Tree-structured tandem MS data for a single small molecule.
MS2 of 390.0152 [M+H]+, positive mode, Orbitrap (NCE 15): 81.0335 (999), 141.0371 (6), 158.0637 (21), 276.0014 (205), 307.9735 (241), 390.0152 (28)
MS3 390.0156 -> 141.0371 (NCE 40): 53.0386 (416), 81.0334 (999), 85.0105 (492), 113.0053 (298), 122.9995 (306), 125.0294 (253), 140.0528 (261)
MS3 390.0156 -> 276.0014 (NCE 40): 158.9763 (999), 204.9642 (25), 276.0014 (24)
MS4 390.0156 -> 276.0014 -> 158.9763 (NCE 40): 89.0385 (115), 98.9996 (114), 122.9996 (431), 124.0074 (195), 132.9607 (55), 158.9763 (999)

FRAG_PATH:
C16H18Cl2NO2S2+ -(C9H9Cl2NOS)-> C7H9OS+
C16H18Cl2NO2S2+ -(C5H6OS)-> C11H12Cl2NOS+ -(C4H7NOS)-> C7H5Cl2+
formula	C16H17Cl2NO2S2
smiles	O=C(CSCc1c(Cl)cccc1Cl)NCCSCc1ccco1
